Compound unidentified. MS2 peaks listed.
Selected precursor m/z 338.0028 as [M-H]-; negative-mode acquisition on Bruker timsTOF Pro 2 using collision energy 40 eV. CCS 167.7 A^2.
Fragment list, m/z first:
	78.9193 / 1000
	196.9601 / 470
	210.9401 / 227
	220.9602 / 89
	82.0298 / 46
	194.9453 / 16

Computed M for [M-H]-: 338.0028 + 1.0073 = 339.0101
Elemental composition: C14H14BrNO4, -1.6 ppm, RDBE 8.
Fragment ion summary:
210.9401 C8H4BrO2-, loss of C6H9NO2
196.9601 C8H6BrO-, loss of C6H7NO3
82.0298 C4H4NO-, loss of C10H9BrO3
78.9193 Br-, loss of C14H13NO4; bromide
The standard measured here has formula C14H14BrNO4 and structure O(C)C(=O)C1(NC(=O)C2COc3ccc(Br)cc32)CC1.
